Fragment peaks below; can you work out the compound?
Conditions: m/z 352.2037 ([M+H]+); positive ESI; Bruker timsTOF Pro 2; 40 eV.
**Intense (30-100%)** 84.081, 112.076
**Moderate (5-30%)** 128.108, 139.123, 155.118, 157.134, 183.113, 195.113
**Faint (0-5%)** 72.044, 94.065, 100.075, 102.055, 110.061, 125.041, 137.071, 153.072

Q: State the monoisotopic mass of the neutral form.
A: 351.1958
Q: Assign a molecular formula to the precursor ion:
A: C18H27FN3O3+
Q: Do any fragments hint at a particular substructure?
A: 84.081 = tetrahydropyridinium (piperidine type)
Q: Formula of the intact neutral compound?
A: C18H26FN3O3
Q: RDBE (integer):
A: 7
Q: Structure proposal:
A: CCNC(=O)C1CCCN(C(=O)NC(C)COc2ccc(F)cc2)C1
Q: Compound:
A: N3-ethyl-N1-[1-(4-fluorophenoxy)propan-2-yl]piperidine-1,3-dicarboxamide
